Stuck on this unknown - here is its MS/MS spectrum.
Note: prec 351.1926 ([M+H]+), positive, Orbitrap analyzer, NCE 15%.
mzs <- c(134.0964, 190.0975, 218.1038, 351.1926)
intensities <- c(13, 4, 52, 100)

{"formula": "C19H22N6O", "smiles": "CC(CNC(=O)c1cnc2c(c1)nnn2C)N1CCc2ccccc2C1"}
